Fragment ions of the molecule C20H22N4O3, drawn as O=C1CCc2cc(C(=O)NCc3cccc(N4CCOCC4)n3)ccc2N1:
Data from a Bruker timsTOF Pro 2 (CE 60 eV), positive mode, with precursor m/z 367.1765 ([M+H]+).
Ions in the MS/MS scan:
MZ,Rel. Int.,Annotation
77.039,3,C6H5+
91.055,17,C7H7+
104.050,11,C7H6N+
117.058,18,C8H7N+
118.066,66,C8H8N+
132.045,3,C8H6NO+
146.060,47,C9H8NO+
174.055,100,C10H8NO2+
